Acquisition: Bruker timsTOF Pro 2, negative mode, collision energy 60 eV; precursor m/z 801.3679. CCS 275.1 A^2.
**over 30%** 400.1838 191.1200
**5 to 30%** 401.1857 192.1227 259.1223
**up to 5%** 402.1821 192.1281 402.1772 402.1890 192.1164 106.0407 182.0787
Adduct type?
[2M-H]-
What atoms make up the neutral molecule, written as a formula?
C20H27N5O2S
Fragment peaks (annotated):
191.1200 C11H15N2O-
Report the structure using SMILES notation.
O=C(Nc1nnc(C2CCCCC2)s1)N1CCN(Cc2cccc(O)c2)CC1
